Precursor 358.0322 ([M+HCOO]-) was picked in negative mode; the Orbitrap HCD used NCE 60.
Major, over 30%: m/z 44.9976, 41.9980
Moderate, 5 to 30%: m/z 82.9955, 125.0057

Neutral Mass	313.0340
Formula	C14H13ClFNO2S
Diagnostic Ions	41.9980 = cyanate
Smiles	O=C(NCCC(O)c1cccs1)c1c(F)cccc1Cl
